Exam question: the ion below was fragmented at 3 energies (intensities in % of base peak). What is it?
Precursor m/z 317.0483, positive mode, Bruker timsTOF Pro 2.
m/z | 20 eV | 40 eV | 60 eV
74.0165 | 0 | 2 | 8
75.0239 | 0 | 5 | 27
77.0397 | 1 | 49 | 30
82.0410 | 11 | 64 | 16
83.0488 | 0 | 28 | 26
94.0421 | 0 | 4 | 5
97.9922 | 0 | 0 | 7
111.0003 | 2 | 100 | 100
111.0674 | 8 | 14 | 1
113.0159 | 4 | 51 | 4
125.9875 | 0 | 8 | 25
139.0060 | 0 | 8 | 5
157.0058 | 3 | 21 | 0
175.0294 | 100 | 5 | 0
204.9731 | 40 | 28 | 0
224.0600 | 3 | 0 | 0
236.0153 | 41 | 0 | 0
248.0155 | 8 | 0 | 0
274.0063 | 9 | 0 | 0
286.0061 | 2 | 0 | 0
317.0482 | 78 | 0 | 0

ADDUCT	[M+H]+
FRAGMENTS	236.0153 C8H11ClNO3S+; 204.9731 C7H6ClO3S+; 113.0159 C6H6Cl+; 111.0674 C4H7N4+; 111.0003 C6H4Cl+; 82.0410 C3H4N3+; 77.0397 C6H5+; 75.0239 C6H3+
FORMULA	C11H13ClN4O3S
SMILES	COc1ccc(Cl)cc1S(=O)(=O)N(C)Cc1nnc[nH]1
